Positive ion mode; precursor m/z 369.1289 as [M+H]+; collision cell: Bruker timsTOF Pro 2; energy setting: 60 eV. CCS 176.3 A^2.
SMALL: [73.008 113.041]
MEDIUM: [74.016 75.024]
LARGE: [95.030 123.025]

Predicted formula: C17H21FN2O4S
Which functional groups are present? amide, benzene ring, aryl fluoride
Canonical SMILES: O=C(c1ccc(F)cc1)N1CCCN(C(=O)C2CCCS2(=O)=O)CC1
